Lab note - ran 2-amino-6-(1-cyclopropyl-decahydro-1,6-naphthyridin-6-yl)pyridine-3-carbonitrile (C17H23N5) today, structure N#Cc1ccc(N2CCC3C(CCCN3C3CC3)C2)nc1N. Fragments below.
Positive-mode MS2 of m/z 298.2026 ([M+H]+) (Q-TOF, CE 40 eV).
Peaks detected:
138.1282 100 C9H16N+
147.0672 83 C7H7N4+
112.1128 58 C7H14N+
213.1143 44 C12H13N4+
150.1281 38 C10H16N+
161.0828 35 C8H9N4+
173.0827 31 C9H9N4+
118.0406 28 C6H4N3+
136.1121 26 C9H14N+
96.0810 26 C6H10N+
70.0654 22 C4H8N+
110.0969 22 C7H12N+
199.0982 19 C11H11N4+
95.0861 15 C7H11+
187.0983 13 C10H11N4+
84.0812 13 C5H10N+
Collision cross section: 168.1
